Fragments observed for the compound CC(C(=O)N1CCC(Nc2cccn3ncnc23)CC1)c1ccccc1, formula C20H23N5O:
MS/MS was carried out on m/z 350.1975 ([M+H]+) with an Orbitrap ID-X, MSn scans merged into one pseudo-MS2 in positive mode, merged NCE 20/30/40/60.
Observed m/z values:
strong (>30%): 84.0805 [C5H10N+] 105.0697 [C8H9+] 150.0661 203.0926 307.1553 [C18H19N4O+] 350.1971 [C20H24N5O+]
medium (5-30%): 45.0335 51.0229 [C4H3+] 55.0541 [C4H7+] 77.0385 [C6H5+] 81.0446 106.0398 132.0555 [C7H6N3+] 135.0664 [C6H7N4+] 148.1118 [C10H14N+] 159.0665 [C8H7N4+] 215.1291 216.1382 [C14H18NO+] 218.1400 [C11H16N5+] 229.1084 [C12H13N4O+]
